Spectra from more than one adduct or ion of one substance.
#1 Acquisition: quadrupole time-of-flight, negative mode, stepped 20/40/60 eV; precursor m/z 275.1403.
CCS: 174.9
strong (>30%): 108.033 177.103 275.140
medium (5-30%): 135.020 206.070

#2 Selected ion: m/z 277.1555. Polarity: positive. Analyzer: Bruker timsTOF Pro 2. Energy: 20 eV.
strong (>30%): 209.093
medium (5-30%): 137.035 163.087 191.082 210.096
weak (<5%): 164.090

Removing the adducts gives 276.1476 from 275.1403 as [M-H]-, 276.1482 from 277.1555 as [M+H]+.
- Formula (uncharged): C15H20N2O3
- For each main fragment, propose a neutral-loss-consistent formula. from the [M-H]- precursor, 206.070 C10H10N2O3-, 177.103 C10H13N2O-, 135.020 C6H3N2O2-, 108.033 C5H4N2O-
- 2D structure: O=C(Nc1ccc(OC2CCCC2)nc1)C(O)C1CC1
